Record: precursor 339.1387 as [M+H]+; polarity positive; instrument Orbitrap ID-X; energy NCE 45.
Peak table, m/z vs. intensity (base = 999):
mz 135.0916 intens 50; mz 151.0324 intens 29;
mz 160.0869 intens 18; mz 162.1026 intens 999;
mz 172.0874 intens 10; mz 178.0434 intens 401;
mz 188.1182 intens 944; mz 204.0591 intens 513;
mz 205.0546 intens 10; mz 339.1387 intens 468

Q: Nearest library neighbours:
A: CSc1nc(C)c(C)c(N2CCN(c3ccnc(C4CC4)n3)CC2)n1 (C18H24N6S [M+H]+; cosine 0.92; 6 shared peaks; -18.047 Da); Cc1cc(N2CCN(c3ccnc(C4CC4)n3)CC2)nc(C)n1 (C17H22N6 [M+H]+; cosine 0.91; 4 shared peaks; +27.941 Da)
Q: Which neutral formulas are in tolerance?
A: C11H17F3N6O3 (0.0 ppm), C17H18N6S (+0.2 ppm), C15H20FN4O2P (+1.9 ppm); 32 CHNOPSFCl formulas within 5 ppm
Q: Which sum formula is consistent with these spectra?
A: C17H18N6S
Q: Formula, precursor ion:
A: C17H19N6S+
Q: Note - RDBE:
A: 12
Q: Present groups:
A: pyridine; piperazine; thiazole; pyrimidine
Q: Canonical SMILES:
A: c1cc2sc(N3CCN(c4ncnc5c4CCC5)CC3)nc2cn1
